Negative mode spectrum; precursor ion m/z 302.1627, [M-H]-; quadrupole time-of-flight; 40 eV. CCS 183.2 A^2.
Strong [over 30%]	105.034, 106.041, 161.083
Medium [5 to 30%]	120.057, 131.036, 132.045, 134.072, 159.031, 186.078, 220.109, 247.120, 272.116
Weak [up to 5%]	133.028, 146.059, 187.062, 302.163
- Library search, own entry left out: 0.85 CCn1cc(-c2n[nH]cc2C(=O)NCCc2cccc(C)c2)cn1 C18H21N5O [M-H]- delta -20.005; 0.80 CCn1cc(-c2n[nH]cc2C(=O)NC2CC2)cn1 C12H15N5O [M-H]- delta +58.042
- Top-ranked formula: C15H21N5O2
- Major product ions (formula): 161.083 C8H9N4-, 134.072 C7H8N3-, 131.036 C6H3N4-, 120.057 C6H6N3-, 106.041 C5H4N3-
- Please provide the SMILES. CCn1cc(-c2n[nH]cc2C(=O)NC2COC(C)(C)C2)cn1
- Name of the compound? N-(5,5-dimethyloxolan-3-yl)-1'-ethyl-1H,1'H-[3,4'-bipyrazole]-4-carboxamide
